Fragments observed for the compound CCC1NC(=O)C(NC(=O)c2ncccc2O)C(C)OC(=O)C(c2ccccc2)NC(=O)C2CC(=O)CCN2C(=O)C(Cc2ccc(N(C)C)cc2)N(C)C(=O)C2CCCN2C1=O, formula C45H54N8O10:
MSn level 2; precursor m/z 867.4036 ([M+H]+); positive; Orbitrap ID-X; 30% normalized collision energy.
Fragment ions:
mz,intensity,formula
134.0964,100,C9H12N+
205.0610,46,
290.1140,26,
70.0651,8,C4H8N+
177.1387,7,
277.1185,7,
274.1918,6,
205.1338,5,
148.1120,4,
233.1286,3,
374.1713,2,
481.1713,2,
174.0914,2,
